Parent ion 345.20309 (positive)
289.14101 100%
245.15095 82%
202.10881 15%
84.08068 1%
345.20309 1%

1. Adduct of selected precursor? [M+H]+
2. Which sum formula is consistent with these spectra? C17H24N6O2
3. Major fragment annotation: 289.14101 C13H17N6O2+, 245.15095 C12H17N6+, 202.10881 C10H12N5+
4. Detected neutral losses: C4H8 (butene) to 289.14101, C5H8O2 (a Boc group, as isobutene + CO2) to 245.15095
5. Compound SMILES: Cn1cc(-c2cncc(N3CCN(C(=O)OC(C)(C)C)CC3)n2)cn1
6. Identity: tert-butyl 4-[6-(1-methyl-1H-pyrazol-4-yl)pyrazin-2-yl]piperazine-1-carboxylate
7. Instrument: Orbitrap ID-X
8. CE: NCE 30%
